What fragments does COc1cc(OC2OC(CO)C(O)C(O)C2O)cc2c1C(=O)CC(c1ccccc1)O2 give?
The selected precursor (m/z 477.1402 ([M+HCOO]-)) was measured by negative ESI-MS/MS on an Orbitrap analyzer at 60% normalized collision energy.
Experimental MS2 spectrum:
44.9979 85 CHO2-
65.0031 4 C4HO-
97.0295 4 C5H5O2-
121.0297 2 C7H5O2-
149.9960 3
165.0193 28 C8H5O4-
183.0299 3
184.0531 2
212.0482 2
226.0641 5 C14H10O3-
227.0715 21 C14H11O3-
253.0511 3 C15H9O4-
254.0586 21 C15H10O4-
269.0823 100 C16H13O4-
